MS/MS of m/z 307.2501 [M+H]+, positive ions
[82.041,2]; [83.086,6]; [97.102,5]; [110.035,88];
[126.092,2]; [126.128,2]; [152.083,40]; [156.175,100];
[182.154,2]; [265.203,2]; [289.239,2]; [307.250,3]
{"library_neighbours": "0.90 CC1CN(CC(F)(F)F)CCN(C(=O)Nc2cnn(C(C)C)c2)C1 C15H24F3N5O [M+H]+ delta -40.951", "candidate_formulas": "C17H30N4O (+2.8 ppm), C16H34O5 (+7.2 ppm), C10H27FN10 (+7.9 ppm); 7 CHNOPSFCl formulas within 10 ppm", "formula": "C17H30N4O", "smiles": "CCC1(CC)CCCN(C(=O)Nc2ccn(C(C)C)n2)CC1", "instrument": "Bruker timsTOF Pro 2", "collision_energy": "40 eV", "ccs": "180.7"}
